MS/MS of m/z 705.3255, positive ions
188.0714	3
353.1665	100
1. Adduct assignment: [2M+H]+
2. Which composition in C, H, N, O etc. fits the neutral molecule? C21H21FN2O2
3. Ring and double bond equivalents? 12
4. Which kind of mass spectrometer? Bruker timsTOF Pro 2
5. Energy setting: 20 eV
6. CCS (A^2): 257.7
